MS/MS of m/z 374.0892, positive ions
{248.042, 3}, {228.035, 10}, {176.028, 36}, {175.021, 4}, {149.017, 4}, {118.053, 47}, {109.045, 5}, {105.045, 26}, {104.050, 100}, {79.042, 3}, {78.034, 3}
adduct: [M+H]+
neutral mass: 373.0809
candidate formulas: C17H13F2N5OS (+2.8 ppm), C8H20Cl2F3N7S (-2.9 ppm), C12H16FN7O2S2 (+7.6 ppm); 137 CHNOPSFCl formulas within 10 ppm
formula: C17H13F2N5OS
precursor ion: C17H14F2N5OS+
groups: benzene ring; pyridine; imidazole
smiles: FC(F)Oc1ccccc1CNc1nn2cc(-c3cccnc3)nc2s1
instrument: Bruker timsTOF Pro 2
collision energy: 60 eV
ccs: 191.3
